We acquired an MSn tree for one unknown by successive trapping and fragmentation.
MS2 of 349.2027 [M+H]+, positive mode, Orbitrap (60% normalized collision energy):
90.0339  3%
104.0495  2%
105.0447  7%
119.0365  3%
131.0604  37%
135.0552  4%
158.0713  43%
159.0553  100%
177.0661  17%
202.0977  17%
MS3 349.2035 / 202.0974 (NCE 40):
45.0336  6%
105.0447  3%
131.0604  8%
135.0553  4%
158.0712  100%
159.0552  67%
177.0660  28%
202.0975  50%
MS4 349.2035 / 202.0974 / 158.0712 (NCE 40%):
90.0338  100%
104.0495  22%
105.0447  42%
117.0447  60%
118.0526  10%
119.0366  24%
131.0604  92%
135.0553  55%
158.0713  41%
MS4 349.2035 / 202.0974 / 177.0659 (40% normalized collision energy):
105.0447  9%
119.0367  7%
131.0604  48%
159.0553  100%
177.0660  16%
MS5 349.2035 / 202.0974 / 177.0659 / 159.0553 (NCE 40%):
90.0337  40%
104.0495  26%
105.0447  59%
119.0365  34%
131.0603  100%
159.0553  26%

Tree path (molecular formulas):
C21H25N4O+, minus C10H13N gives C11H12N3O+, minus C2H4O gives C9H8N3+
- What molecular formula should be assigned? C21H24N4O
- Assigned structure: CCc1ccc(C2CNCCN2C(=O)c2nc(C)n3ccccc23)cc1
- Compound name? 2-(4-ethylphenyl)-1-{3-methylimidazo[1,5-a]pyridine-1-carbonyl}piperazine
